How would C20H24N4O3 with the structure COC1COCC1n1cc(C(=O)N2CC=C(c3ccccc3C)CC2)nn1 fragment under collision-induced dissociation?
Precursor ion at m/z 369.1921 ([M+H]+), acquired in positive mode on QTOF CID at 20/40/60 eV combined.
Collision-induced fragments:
[69.034,16.3] "C4H5O+"; [129.070,30.8] "C10H9+";
[141.070,22.0] "C11H9+"; [142.078,68.8] "C11H10+";
[157.101,100.0] "C12H13+"; [172.112,20.9] "C12H14N+";
[196.072,44.8] "C8H10N3O3+"; [225.099,70.8] "C9H13N4O3+"
